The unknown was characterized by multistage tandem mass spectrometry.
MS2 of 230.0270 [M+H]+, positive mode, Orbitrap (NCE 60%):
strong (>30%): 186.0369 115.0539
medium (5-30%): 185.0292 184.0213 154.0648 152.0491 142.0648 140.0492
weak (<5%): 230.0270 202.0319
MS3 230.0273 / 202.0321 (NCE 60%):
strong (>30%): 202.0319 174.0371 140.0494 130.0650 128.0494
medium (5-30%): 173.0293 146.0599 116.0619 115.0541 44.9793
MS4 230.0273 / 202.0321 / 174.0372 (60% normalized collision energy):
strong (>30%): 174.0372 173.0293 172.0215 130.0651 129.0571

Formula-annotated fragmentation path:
C12H8NO2S+, minus CO gives C11H8NOS+, minus CO gives C10H8NS+
FORMULA: C12H7NO2S
NAME: Thieno[2,3-b]quinoline-2-carboxylic acid
SMILES: O=C(O)c1cc2cc3ccccc3nc2s1
